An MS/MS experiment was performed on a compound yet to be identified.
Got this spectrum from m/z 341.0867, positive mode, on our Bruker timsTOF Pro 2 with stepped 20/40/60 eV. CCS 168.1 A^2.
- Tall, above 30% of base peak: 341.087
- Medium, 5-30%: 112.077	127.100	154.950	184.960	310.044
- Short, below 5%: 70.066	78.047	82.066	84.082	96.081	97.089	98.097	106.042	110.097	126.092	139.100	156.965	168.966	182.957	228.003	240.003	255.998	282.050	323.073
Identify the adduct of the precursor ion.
[M+H]+
Proposed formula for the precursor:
C15H22BrN2O2+
Which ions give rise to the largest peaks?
310.044 C14H17BrNO2+; 228.003 C9H11BrNO+; 184.960 C7H6BrO+; 156.965 C6H6Br+; 154.950 C6H4Br+; 127.100 C7H13NO+; 112.077 C6H10NO+; 82.066 C5H8N+
Which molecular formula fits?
C15H21BrN2O2
Rings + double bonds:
6
Groups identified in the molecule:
amide, secondary amine, benzene ring, piperidine, aryl bromide
Which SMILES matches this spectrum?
CNCC1CCCN(C(=O)COc2ccc(Br)cc2)C1
